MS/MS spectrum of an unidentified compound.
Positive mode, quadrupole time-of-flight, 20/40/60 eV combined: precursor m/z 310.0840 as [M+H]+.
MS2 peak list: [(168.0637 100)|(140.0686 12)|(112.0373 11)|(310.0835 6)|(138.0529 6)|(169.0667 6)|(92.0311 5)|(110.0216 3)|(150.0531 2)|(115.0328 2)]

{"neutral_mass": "309.0759", "precursor_ion": "C11H15F3N3O2S+", "fragments": "168.0637 C6H9F3NO+; 140.0686 C5H9F3N+; 112.0373 C3H5F3N+", "formula": "C11H14F3N3O2S", "rdbe": "5", "groups": "amide; tertiary amine; morpholine; thiazole; trifluoromethyl", "smiles": "O=C(NCc1nccs1)C1COCCN1CC(F)(F)F", "name": "N-[(1,3-thiazol-2-yl)methyl]-4-(2,2,2-trifluoroethyl)morpholine-3-carboxamide"}
